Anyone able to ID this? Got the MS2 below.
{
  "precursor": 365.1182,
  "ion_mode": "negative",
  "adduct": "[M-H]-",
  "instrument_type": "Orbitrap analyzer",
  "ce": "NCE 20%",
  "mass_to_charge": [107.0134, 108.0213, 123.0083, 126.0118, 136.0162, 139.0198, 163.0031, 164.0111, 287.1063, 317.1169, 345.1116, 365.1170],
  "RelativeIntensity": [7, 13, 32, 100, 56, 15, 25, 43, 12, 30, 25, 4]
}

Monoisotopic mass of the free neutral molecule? 366.1267. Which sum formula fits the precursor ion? C22H18FO4-. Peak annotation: 164.0111 C8H4O4-; 136.0162 C7H4O3-; 126.0118 C6H3FO2-. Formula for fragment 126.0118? C6H3FO2-. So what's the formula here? C22H19FO4. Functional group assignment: carboxylic acid; benzene ring; aryl fluoride. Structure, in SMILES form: c1ccc(COc2ccc(OCC(=O)O)c(F)c2)cc1-c1ccccc1C.
